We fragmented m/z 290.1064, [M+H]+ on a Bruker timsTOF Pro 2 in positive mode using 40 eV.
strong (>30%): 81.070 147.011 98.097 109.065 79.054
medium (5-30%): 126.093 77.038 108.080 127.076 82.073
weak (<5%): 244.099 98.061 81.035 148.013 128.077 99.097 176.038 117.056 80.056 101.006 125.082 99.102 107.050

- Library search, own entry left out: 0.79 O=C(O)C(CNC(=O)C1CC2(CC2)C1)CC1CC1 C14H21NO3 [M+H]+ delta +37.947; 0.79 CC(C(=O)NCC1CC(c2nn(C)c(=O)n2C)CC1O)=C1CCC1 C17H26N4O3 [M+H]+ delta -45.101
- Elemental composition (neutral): C12H19NO5S
- Fragmentation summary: 147.011 C5H7O3S+, 98.097 C6H12N+, 81.070 C6H9+
- Functional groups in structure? carboxylic acid, amide, sulfone
- What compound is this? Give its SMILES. O=C(O)C(CNC(=O)C1CCCS1(=O)=O)CC1CC1
